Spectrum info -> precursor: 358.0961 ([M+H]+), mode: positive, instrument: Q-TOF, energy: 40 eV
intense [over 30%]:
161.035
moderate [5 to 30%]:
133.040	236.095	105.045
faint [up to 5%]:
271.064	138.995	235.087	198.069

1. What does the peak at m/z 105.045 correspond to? C6H5N2+
2. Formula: C18H16ClN3O3
3. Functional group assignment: amide; benzene ring; morpholine; imidazole; aryl chloride
4. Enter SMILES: O=C(c1ccc2[nH]c(=O)[nH]c2c1)N1CCOC(c2ccc(Cl)cc2)C1
